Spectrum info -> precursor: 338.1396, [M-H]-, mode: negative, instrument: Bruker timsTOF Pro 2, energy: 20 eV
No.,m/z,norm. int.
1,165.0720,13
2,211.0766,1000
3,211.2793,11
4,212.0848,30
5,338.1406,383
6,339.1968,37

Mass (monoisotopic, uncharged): 339.1471. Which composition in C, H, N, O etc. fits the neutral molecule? C20H21NO4. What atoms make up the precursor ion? C20H20NO4-. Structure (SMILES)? O=C(O)CC1CN(C(=O)c2ccccc2Cc2ccccc2)CCO1.
